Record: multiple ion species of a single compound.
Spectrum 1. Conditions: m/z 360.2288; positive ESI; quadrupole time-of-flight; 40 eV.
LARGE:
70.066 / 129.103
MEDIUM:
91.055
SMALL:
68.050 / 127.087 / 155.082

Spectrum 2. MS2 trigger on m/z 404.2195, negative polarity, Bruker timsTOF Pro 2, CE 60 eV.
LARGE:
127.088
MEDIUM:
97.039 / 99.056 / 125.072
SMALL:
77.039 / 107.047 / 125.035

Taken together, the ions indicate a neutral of 359.2215 from 360.2288 as [M+H]+, 359.2213 from 404.2195 as [M+HCOO]-.
Formula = C20H29N3O3
Fragments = from the [M+H]+ precursor, 129.103 C6H13N2O+, 91.055 C7H7+, 70.066 C4H8N+
Smiles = CNC(=O)C1CCCN1C(=O)NC1CC(OCc2ccccc2)C1(C)C
Name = N1-[3-(benzyloxy)-2,2-dimethylcyclobutyl]-N2-methylpyrrolidine-1,2-dicarboxamide
